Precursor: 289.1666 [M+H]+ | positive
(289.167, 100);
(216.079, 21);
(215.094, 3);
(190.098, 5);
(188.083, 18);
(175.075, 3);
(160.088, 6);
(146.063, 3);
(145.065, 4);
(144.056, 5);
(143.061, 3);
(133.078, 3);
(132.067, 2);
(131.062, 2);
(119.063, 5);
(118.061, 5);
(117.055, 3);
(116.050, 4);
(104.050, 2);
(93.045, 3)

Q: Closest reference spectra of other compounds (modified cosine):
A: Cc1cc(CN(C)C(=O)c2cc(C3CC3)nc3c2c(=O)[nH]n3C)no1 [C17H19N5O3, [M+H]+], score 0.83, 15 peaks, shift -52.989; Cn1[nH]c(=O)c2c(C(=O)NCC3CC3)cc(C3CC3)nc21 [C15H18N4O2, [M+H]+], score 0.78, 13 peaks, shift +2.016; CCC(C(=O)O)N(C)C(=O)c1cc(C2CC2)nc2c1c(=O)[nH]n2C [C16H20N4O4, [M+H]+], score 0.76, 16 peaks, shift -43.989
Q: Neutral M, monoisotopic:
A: 288.1586
Q: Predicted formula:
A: C15H20N4O2
Q: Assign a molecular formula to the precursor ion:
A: C15H21N4O2+
Q: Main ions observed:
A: 216.079 C11H10N3O2+; 188.083 C10H10N3O+; 160.088 C9H10N3+
Q: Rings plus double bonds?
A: 8
Q: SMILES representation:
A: CCN(CC)C(=O)c1cc(C2CC2)nc2c1c(=O)[nH]n2C
Q: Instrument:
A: Bruker timsTOF Pro 2
Q: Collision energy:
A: 20/40/60 eV combined
Q: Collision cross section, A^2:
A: 168.7
